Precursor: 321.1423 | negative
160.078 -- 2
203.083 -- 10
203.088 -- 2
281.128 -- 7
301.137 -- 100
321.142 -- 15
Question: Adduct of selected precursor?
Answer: [M-H]-
Question: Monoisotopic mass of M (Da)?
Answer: 322.1493
Question: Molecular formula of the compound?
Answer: C17H20F2N2O2
Question: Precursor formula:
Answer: C17H19F2N2O2-
Question: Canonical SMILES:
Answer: CN1C(=O)CCc2cc(C(=O)NCC3CCCC3(F)F)ccc21
Question: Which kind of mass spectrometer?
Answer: Bruker timsTOF Pro 2
Question: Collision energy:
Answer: 20 eV
Question: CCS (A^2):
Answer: 181.4
